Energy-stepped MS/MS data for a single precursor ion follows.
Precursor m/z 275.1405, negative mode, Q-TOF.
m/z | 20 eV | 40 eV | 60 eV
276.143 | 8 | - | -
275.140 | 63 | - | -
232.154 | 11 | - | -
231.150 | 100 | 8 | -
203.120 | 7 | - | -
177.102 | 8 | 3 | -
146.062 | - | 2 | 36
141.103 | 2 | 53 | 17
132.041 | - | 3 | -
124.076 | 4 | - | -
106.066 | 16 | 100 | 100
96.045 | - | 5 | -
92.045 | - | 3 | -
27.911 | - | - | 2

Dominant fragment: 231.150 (C14H19N2O-) at low energy, 106.066 (C7H8N-) at high energy.
- What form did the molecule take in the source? [M-H]-
- For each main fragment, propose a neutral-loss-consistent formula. 231.150 C14H19N2O-; 146.062 C9H8NO-; 141.103 C7H13N2O-; 106.066 C7H8N-
- Anyone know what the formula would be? C15H20N2O3
- Proposed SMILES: Cc1cc(NC(=O)CN(C)C2CCC2)cc(C(=O)O)c1
